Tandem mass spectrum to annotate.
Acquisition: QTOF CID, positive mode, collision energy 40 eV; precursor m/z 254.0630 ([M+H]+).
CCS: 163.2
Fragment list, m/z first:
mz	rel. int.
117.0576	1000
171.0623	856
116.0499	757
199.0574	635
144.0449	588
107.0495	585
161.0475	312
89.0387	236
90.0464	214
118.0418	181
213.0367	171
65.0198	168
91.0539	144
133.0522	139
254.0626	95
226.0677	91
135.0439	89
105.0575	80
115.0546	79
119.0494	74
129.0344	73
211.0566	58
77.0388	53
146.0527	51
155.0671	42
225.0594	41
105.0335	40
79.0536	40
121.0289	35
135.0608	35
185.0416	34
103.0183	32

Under [M+H]+, neutral M equals 254.0630 - 1.0073 = 253.0557 Da.
With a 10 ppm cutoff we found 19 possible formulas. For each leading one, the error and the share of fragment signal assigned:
C15H11NOS -1.6 ppm, 77%
C12H9F2NO3 +2.7 ppm, 100%
C7H10ClF2N5O +6.0 ppm, 71%
C6H10F2N5O2P +6.7 ppm, 75%
C15H8FNO2 +7.2 ppm, 73%
Second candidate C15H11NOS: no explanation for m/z 161.0475. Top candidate C12H9F2NO3: C9H7NO2+.
The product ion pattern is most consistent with C12H9F2NO3 (mass error +2.7 ppm, RDBE 8).
Assigned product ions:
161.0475 C9H7NO2+, loss of C3H3F2O
144.0449 C9H6NO+, loss of C3H4F2O2
117.0576 C8H7N+, loss of C4H3F2O3
116.0499 C8H6N+, loss of C4H4F2O3
107.0495 C7H7O+, loss of C5H3F2NO2
Fragment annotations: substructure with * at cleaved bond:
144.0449 *c1ccc(-c2cnco2)cc1
107.0495 *C(=O)c1ccc(*)cc1
Structure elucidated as O=C(OCC(F)F)c1ccc(-c2cnco2)cc1; its formula is C12H9F2NO3.
